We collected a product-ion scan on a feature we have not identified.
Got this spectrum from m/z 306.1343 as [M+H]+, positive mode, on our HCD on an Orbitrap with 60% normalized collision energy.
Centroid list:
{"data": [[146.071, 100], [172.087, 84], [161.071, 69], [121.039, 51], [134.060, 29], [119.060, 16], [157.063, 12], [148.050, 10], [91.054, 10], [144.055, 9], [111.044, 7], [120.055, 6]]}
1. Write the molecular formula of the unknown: C17H15N5O
2. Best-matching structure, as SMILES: N#Cc1ccc(N2CCN(c3nc4ccccc4o3)CC2)nc1
3. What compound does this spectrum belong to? 6-[4-(1,3-benzoxazol-2-yl)piperazin-1-yl]pyridine-3-carbonitrile
